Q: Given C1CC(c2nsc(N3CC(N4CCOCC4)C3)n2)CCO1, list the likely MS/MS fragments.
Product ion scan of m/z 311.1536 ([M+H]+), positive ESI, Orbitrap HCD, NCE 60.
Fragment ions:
42.034 (0.08) <C2H4N+>
56.049 (0.28) <C3H6N+>
67.054 (0.29) <C5H7+>
68.049 (0.48) <C4H6N+>
70.065 (0.30) <C4H8N+>
72.080 (0.09) <C4H10N+>
82.065 (0.15) <C5H8N+>
85.064 (0.10) <C5H9O+>
94.065 (0.21) <C6H8N+>
95.049 (0.22) <C6H7O+>
100.075 (1.00) <C5H10NO+>
112.075 (0.28) <C6H10NO+>
